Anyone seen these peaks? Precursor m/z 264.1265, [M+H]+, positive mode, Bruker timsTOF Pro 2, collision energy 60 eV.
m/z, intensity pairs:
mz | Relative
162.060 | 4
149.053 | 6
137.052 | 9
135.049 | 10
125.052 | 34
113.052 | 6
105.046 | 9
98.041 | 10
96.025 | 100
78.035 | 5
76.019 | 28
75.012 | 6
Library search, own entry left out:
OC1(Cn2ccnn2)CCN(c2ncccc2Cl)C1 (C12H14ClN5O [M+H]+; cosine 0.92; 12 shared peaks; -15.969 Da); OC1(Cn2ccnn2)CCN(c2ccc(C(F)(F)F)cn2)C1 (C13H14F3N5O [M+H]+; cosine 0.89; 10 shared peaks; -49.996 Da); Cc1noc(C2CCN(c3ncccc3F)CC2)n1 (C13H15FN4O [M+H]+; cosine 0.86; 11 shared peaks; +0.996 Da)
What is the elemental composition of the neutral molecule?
C12H14FN5O
Assign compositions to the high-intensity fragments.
162.060 C9H7FN2+, 149.053 C8H6FN2+, 137.052 C7H6FN2+, 135.049 C8H6FN+, 125.052 C6H6FN2+, 113.052 C5H6FN2+, 98.041 C5H5FN+, 96.025 C5H3FN+
Resolved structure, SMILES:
OC1(Cn2ccnn2)CCN(c2ncccc2F)C1
